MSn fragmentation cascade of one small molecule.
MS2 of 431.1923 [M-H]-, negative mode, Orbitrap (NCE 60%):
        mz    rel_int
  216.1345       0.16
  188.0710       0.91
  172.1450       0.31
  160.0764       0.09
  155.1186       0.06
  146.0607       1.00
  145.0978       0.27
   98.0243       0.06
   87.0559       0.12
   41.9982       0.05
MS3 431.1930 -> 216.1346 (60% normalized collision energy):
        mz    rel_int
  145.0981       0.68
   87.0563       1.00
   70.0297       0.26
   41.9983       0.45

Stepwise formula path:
C21H27N4O6- -(C12H9NO3)-> C9H18N3O3-
1. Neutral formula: C21H28N4O6
2. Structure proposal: Cc1c(CC(=O)NCCCCC(NC(=O)C(C)N)C(=O)O)c(=O)oc2cc(N)ccc12
3. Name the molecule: D-Ala-Lys-AMCA
